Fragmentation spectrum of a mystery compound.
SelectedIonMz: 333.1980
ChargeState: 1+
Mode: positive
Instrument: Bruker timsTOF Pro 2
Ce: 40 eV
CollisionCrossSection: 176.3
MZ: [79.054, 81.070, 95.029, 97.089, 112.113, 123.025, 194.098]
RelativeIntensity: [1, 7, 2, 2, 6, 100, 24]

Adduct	[M+H-H2O]+
Formula	C19H27FN2O3
Smiles	CC(C)C(NC(=O)c1ccccc1F)C(=O)N(C)CC1(O)CCCC1
